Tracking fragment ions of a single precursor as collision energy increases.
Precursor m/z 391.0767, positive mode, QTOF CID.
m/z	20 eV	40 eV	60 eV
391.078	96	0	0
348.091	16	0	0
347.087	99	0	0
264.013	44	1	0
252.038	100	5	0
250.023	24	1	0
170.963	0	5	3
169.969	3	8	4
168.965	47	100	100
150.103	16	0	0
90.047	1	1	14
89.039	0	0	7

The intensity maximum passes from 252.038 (C12H15BrN+) at low energy to 168.965 (C7H6Br+) at high energy.
{"adduct": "[M+H]+", "fragments": "347.087 C16H20BrN4+; 252.038 C12H15BrN+; 250.023 C12H13BrN+; 168.965 C7H6Br+; 150.103 C8H12N3+; 90.047 C7H6+", "formula": "C17H19BrN4O2", "smiles": "O=C(O)c1ccc(NC2CCN(Cc3ccc(Br)cc3)CC2)nn1"}
